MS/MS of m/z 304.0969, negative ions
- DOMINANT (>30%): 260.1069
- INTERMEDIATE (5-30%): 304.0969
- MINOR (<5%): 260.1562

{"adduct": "[M-H]-", "candidate_formulas": "C14H16ClN5O (-0.5 ppm), C11H16F5NO3 (-2.8 ppm), C12H20FN3OS2 (+3.3 ppm), C19H15NO3 (-3.3 ppm), C8H20FN3O6S (-4.9 ppm); 25 CHNOPSFCl formulas within 5 ppm", "formula": "C19H15NO3", "fragments": "260.1069 C18H14NO-", "neutral_losses": "CO2 (carbon dioxide) to 260.1069", "rdbe": "13", "groups": "carboxylic acid, benzene ring, pyridine, furan", "smiles": "c12ccccc1c(C(=O)O)c1c(n2)C(=Cc2ccco2)CCC1", "instrument": "Orbitrap ID-X", "collision_energy": "20% (normalized)"}
